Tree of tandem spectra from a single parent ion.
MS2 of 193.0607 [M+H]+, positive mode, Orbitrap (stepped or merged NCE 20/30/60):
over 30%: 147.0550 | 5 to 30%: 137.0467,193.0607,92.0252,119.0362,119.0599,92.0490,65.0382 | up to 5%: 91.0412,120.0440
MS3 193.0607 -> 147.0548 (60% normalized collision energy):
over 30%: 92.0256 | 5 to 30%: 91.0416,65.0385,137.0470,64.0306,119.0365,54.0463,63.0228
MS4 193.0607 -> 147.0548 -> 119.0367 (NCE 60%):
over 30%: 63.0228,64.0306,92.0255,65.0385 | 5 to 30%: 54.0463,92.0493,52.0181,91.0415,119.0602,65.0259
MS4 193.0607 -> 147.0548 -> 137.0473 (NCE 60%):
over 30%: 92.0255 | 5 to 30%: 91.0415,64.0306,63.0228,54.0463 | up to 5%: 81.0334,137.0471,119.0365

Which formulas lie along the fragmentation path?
C9H9N2O3+ -(CH2O2)-> C8H7N2O+ -(CH2N)-> C7H5NO+
Formula: C9H8N2O3
Smiles: C(=O)(O)Cn1[nH]c2ccccc2c1=O
